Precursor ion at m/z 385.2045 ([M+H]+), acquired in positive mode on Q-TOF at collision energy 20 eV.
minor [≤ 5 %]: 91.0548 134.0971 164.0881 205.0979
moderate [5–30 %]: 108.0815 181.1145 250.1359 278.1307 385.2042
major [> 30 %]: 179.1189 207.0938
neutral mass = 384.1962
precursor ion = C21H26FN4O2+
fragments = 278.1307 C14H17FN3O2+, 250.1359 C13H17FN3O+, 207.0938 C11H12FN2O+, 181.1145 C10H14FN2+, 164.0881 C10H11FN+, 91.0548 C7H7+
diagnostic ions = 91.0548 = benzyl/tropylium
formula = C21H25FN4O2
rdbe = 11
groups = amide, aniline nitrogen, urea, benzene ring, pyrrolidine, aryl fluoride
smiles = CC(NC(=O)NC1CCN(c2ccccc2F)C1)C(=O)NCc1ccccc1
